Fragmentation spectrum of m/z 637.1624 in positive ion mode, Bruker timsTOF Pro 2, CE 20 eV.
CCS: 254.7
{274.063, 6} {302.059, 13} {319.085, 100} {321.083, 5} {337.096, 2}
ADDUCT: [2M+H]+
FORMULA: C16H15ClN2O3
NAME: N-[4-(carbamoylmethyl)phenyl]-2-(4-chlorophenoxy)acetamide
SMILES: c1cc(NC(=O)COc2ccc(Cl)cc2)ccc1CC(N)=O
